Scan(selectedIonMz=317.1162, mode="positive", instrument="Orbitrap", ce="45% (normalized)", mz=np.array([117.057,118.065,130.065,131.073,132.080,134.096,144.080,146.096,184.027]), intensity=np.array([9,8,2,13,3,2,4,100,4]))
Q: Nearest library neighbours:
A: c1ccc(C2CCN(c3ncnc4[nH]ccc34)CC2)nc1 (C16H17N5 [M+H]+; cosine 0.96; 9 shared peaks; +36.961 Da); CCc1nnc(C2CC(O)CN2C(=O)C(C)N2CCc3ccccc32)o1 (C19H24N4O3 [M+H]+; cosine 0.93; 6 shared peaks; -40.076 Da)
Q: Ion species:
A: [M+H]+
Q: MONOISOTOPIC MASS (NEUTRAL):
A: 316.1091
Q: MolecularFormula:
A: C16H17ClN4O
Q: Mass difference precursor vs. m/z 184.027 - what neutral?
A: C9H11N
Q: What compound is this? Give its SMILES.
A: NC(=O)c1cnc(N2CCC(c3ccccn3)CC2)c(Cl)c1
